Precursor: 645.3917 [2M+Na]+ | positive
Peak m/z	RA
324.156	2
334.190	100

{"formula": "C16H26FN3O2", "fragments": "334.190 C16H26FN3NaO2+", "instrument": "Bruker timsTOF Pro 2", "collision_energy": "40 eV", "ccs": "261.8"}
